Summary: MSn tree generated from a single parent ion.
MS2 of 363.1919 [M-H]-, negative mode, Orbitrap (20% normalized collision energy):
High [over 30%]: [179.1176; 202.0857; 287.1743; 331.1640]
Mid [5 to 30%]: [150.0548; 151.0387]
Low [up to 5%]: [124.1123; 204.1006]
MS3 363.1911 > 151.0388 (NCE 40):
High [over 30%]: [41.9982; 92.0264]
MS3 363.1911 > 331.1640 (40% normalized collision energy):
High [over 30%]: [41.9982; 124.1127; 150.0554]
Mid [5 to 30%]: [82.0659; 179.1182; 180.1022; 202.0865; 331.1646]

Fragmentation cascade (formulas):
C19H27N2O5- -(CH4O)-> C18H23N2O4-
Give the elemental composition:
C19H28N2O5
Structure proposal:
C(CCC(=O)NC(CC(C)C)C(=O)OC)NC(=O)c1ccc(OC)cc1
Annotated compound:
methyl N-(4-(((4-methoxyphenyl)carbonyl)amino)butanoyl)leucinate
